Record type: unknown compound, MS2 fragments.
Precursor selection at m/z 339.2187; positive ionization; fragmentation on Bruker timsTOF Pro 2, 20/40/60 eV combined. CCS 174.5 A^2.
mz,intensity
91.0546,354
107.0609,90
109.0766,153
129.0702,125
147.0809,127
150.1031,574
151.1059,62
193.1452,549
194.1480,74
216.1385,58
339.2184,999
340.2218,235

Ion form [M+H]+; neutral M computed as 339.2187 - 1.0073 = 338.2114.
Neutral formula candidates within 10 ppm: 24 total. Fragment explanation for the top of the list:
C17H27FN4O2 -1.1 ppm, 85%
C20H26N4O +2.3 ppm, 85%
C13H23FN10 +6.8 ppm, 79%
C17H30N4OS -7.7 ppm, 85%
Tie-break: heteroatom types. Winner C20H26N4O (+2.3 ppm, RDBE 10); runner-up C17H27FN4O2 needs more element kinds.
Working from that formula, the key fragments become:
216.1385 C14H18NO+, loss of C6H9N3
193.1452 C10H17N4+, loss of C10H10O
150.1031 C8H12N3+, loss of C12H15NO
147.0809 C10H11O+, loss of C10H16N4
129.0702 C10H9+, loss of C10H18N4O
109.0766 C6H9N2+, loss of C14H18N2O
107.0609 C6H7N2+, loss of C14H20N2O
91.0546 C7H7+, loss of C13H20N4O; benzyl/tropylium
Pieces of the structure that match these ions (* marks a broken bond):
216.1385 *CCN(CC*)C(=O)CCCc1ccccc1
193.1452 *N1CCN(c2nc(C)cnc2C)CC1
147.0809 *C(=O)CCCc1ccccc1
109.0766 *c1nc(C)cnc1C
Formula C20H26N4O - structure c1(CCCC(=O)N2CCN(c3nc(C)cnc3C)CC2)ccccc1.
